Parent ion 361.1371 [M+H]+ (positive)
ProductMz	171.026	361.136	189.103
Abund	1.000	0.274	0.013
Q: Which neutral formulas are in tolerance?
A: C14H21F5N2OS (+1.0 ppm), C19H18F2N2O3 (+3.5 ppm), C9H25ClN8OS2 (+4.7 ppm), C11H22F2N4O5S (+5.3 ppm); 96 CHNOPSFCl formulas within 10 ppm
Q: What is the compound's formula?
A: C19H18F2N2O3
Q: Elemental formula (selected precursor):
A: C19H19F2N2O3+
Q: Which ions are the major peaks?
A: 171.026 C8H5F2O2+
Q: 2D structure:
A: CN(C(=O)c1ccc(OC(F)F)cc1)C1CCN(c2ccccc2)C1=O
Q: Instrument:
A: Bruker timsTOF Pro 2
Q: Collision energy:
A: 20 eV
Q: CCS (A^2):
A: 185.7
